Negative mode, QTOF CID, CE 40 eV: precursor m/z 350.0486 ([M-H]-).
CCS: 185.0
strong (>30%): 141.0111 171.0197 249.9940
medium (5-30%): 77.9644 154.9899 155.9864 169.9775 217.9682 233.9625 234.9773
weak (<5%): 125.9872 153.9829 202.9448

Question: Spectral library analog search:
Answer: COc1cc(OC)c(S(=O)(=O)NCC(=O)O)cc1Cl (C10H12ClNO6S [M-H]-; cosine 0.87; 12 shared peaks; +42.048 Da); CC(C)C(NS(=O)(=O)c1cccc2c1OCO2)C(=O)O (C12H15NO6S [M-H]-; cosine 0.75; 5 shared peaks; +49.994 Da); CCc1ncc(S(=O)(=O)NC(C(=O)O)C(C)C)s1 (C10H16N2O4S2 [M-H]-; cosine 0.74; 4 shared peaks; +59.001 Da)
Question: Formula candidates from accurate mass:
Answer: C11H9N7O7 (-1.3 ppm), C13H18ClNO6S (+4.4 ppm), C8H14F4N5O2PS (+4.8 ppm), C8H16ClF2N5O4S (-5.9 ppm); 116 CHNOPSFCl formulas within 10 ppm
Question: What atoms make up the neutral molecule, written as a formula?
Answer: C13H18ClNO6S
Question: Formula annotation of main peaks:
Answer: 249.9940 C8H9ClNO4S-; 154.9899 C7H4ClO2-; 141.0111 C7H6ClO-
Question: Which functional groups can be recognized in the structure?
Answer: carboxylic acid; methoxy; sulfonamide; benzene ring; aryl chloride
Question: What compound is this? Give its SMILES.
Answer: COc1cc(OC)c(S(=O)(=O)NC(C(=O)O)C(C)C)cc1Cl
